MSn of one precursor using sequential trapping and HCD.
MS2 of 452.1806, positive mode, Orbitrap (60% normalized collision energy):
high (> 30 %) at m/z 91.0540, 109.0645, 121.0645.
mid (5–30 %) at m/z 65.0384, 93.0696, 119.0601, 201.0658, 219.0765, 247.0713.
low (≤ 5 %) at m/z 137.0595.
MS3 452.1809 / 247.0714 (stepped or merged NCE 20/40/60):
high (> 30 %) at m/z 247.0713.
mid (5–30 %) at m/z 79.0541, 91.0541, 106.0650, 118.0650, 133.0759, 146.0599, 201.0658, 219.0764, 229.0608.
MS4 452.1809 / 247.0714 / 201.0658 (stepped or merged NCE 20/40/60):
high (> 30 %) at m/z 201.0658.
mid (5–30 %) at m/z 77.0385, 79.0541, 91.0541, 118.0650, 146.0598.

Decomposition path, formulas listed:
C24H26N3O6+, minus C12H15NO2 gives C12H11N2O4+, minus CH2O2 gives C11H9N2O2+
Adduct	[M+H]+
Formula	C24H25N3O6
Smiles	CCOC(=O)c1nn(-c2ccc(C)cc2)c(=O)cc1OCC(=O)NCc1ccccc1OC
